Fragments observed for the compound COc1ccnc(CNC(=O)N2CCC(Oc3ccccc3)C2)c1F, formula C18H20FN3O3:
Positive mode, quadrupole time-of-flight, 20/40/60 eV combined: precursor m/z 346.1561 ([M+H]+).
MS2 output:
MZ;Rel. Int.
78.034;4
91.055;4
106.029;4
119.049;4
140.051;82
164.107;30
183.057;100
346.157;3
